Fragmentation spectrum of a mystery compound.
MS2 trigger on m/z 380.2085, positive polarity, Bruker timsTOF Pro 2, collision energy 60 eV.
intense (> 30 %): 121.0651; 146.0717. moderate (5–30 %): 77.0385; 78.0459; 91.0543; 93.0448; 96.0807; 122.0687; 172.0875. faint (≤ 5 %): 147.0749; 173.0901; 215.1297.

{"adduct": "[M+H]+", "formula": "C21H25N5O2", "smiles": "c1cc(OC)ccc1CNC(=O)CN1CCCC(c2nnc3ccccn23)C1"}
